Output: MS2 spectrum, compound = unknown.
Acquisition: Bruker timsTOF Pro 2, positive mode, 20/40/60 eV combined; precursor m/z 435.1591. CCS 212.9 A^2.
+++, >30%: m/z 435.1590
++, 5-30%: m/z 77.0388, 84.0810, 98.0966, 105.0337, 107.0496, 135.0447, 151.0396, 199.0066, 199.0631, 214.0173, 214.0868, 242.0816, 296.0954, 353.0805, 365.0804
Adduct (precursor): [M+H]+. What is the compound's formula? C21H26N2O6S. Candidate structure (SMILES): COc1cc(O)cc(NC(=O)c2ccc(OC)c(S(=O)(=O)N3CCCCC3C)c2)c1.
